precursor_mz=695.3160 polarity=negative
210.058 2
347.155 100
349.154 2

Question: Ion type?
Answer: [2M-H]-
Question: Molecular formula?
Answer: C17H24N4O2S
Question: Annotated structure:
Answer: Cc1nnc(C(NS(=O)(=O)c2ccc3c(c2)CCCC3)C(C)C)[nH]1
Question: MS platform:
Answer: Bruker timsTOF Pro 2
Question: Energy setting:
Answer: 20 eV
Question: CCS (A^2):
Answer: 246.4
